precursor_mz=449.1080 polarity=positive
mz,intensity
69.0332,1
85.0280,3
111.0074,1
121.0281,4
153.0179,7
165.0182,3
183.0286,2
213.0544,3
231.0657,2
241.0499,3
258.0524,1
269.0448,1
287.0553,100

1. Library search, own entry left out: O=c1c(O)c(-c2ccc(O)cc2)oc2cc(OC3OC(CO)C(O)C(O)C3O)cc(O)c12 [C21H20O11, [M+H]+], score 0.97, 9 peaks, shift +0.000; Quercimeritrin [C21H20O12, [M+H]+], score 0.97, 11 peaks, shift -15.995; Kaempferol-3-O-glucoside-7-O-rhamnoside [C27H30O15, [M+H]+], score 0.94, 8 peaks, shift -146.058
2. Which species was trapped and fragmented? [M+H]+
3. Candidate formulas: C21H20O11 (+0.4 ppm), C14H26ClN2O10P (-1.4 ppm), C19H26Cl2F4OS (-2.3 ppm), C11H20F3N8O4PS (-2.4 ppm), C12H25ClF4N4O3S2 (+3.2 ppm); 173 CHNOPSFCl formulas within 5 ppm
4. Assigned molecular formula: C21H20O11
5. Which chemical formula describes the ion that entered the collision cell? C21H21O11+
6. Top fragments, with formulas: 287.0553 C15H11O6+; 241.0499 C14H9O4+; 153.0179 C7H5O4+
7. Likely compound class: Flavonoid glycosides
8. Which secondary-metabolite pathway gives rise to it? Shikimates and Phenylpropanoids; Flavonoids; Flavonols
9. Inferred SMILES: O=c1c(OC2OC(CO)C(O)C(O)C2O)c(-c2ccc(O)cc2)oc2cc(O)cc(O)c12
10. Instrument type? Orbitrap ID-X
11. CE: stepped or merged NCE 20/30/60
